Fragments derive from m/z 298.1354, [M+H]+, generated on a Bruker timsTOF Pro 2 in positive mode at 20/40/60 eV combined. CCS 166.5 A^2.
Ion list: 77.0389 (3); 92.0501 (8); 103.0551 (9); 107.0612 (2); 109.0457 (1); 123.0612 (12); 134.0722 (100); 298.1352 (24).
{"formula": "C17H16FN3O", "groups": "amide, benzene ring, imidazole, aryl fluoride", "smiles": "C(=O)(CC(C)c1ccc(F)cc1)Nc1nc2ccccc2[nH]1"}
